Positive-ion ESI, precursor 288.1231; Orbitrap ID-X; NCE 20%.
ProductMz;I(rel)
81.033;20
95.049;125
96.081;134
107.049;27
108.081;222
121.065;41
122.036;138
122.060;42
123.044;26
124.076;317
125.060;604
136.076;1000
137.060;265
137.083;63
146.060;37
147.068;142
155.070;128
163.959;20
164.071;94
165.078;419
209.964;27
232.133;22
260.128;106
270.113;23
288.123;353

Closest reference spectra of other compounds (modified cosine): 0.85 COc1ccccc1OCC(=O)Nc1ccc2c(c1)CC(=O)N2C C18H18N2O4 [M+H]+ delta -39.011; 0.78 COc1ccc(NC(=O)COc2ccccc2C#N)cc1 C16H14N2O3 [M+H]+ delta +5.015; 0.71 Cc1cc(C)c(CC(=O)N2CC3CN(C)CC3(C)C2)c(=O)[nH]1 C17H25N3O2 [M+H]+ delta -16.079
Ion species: [M+H-H2O]+
Predicted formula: C16H19NO5
Structure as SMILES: c1cccc(OCC(=O)NCC(C)(O)c2ccco2)c1OC
